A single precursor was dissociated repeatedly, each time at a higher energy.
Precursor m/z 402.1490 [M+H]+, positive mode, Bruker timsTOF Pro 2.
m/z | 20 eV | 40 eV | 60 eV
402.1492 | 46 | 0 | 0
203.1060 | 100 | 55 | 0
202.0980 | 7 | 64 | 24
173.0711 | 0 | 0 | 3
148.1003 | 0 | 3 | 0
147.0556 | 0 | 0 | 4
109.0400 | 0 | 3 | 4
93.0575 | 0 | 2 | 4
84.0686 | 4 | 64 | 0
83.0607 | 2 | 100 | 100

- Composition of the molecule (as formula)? C20H23N3O4S
- Translate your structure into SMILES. CCOc1ccc(S(=O)(=O)Nc2c(C)n(C)n(-c3ccccc3)c2=O)cc1C
- Proper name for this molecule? N-(1,5-dimethyl-3-oxo-2-phenyl-2,3-dihydro-1H-pyrazol-4-yl)-4-ethoxy-3-methylbenzene-1-sulfonamide
